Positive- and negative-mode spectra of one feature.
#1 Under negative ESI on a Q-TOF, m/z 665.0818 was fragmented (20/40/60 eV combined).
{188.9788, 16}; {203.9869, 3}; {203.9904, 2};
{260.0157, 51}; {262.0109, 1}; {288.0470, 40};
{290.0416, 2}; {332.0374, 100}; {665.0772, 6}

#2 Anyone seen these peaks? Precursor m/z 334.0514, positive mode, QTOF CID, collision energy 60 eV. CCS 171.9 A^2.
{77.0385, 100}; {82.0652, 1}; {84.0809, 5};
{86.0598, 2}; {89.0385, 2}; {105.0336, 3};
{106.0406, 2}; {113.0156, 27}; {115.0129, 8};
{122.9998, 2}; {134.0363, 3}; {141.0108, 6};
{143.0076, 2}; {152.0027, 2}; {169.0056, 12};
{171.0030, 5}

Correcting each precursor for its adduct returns 333.0445 from 665.0818 as [2M-H]-, 333.0441 from 334.0514 as [M+H]+.
Question: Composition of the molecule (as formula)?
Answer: C13H16ClNO5S
Question: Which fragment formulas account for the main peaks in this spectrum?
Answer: from the [2M-H]- precursor, 332.0374 C13H15ClNO5S-, 288.0470 C12H15ClNO3S-, 260.0157 C10H11ClNO3S-
Question: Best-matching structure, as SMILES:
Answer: Cc1c(Cl)cc(S(=O)(=O)N2CCC(O)C2C)cc1C(=O)O
